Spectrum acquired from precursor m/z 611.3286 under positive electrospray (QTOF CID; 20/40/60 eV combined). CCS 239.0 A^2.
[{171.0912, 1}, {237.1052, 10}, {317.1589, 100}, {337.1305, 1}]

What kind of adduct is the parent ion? [2M+Na]+
Exact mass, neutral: 294.1692
Identify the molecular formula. C14H22N4O3
Q: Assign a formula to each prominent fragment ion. 317.1589 C14H22N4NaO3+
Compound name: 2-ethyl-N-{1-[(methylcarbamoyl)methyl]-1H-pyrazol-4-yl}oxane-3-carboxamide
Structure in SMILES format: CCC1OCCCC1C(=O)Nc1cnn(CC(=O)NC)c1
